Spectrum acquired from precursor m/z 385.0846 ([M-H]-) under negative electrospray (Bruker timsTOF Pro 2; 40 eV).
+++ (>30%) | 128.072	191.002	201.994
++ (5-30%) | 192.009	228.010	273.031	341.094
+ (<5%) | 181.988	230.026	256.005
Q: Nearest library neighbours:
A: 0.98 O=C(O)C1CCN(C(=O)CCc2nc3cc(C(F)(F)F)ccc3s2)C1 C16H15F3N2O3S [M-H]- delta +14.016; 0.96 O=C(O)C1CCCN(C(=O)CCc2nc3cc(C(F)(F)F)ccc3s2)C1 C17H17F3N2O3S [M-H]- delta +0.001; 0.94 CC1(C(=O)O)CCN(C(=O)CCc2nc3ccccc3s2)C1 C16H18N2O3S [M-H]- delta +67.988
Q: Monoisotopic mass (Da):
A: 386.0912
Q: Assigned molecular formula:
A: C17H17F3N2O3S
Q: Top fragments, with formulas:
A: 341.094 C16H16F3N2OS-, 273.031 C11H8F3N2OS-, 256.005 C11H5F3NOS-, 201.994 C8H3F3NS-, 181.988 C8H2F2NS-, 128.072 C6H10NO2-
Q: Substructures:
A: carboxylic acid; amide; benzene ring; pyrrolidine; thiazole; trifluoromethyl
Q: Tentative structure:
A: CC1(C(=O)O)CCN(C(=O)CCc2nc3cc(C(F)(F)F)ccc3s2)C1
